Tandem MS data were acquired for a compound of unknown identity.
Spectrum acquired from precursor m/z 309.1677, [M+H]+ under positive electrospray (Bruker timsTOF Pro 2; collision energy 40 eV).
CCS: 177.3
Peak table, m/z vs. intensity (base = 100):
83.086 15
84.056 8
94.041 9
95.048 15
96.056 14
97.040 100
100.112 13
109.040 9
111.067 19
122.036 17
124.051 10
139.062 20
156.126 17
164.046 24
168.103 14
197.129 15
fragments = 139.062 C5H7N4O+; 111.067 C4H7N4+; 100.112 C6H14N+; 97.040 C4H5N2O+; 95.048 C6H7O+; 94.041 C4H4N3+; 84.056 C3H6N3+; 83.086 C6H11+
formula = C13H20N6O3
smiles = C(C)(C)(C)C(CO)NC(=O)c1cn(Cc2noc(C)n2)nn1
